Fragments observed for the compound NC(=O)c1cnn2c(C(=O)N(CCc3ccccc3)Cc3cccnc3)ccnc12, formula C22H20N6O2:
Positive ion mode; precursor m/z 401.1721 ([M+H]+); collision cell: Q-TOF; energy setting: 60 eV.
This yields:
146.036 ... 100% | 92.050 ... 59% | 118.041 ... 14% | 182.072 ... 14% | 155.061 ... 13% | 145.028 ... 12% | 201.042 ... 9% | 118.017 ... 8% | 105.071 ... 8% | 237.078 ... 7% | 159.044 ... 6% | 156.059 ... 5% | 181.064 ... 4% | 208.075 ... 4% | 196.112 ... 3% | 119.025 ... 3%
Collision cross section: 197.6
